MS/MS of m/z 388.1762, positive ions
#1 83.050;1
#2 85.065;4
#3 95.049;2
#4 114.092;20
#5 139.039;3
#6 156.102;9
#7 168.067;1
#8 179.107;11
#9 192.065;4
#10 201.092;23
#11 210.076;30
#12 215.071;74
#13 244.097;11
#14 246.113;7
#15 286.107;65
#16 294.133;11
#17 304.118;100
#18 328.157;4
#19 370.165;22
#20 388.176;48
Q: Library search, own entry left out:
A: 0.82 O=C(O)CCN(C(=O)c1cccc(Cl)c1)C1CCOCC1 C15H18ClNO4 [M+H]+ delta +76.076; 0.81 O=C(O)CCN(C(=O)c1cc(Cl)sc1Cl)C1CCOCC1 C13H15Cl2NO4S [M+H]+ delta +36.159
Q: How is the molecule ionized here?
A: [M+H]+
Q: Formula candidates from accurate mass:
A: C13H23FN9O2P (-1.8 ppm), C21H25NO6 (+1.9 ppm), C12H30N5O5PS (-4.1 ppm); 79 CHNOPSFCl formulas within 10 ppm
Q: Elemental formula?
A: C21H25NO6
Q: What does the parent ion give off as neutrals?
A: H2O (water) to 370.165
Q: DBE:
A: 10
Q: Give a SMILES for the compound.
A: c1cccc(OCc2cc(C(=O)N(CCC(=O)O)C3CCOCC3)oc2C)c1
Q: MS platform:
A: Bruker timsTOF Pro 2
Q: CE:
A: 20 eV
Q: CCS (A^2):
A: 197.4
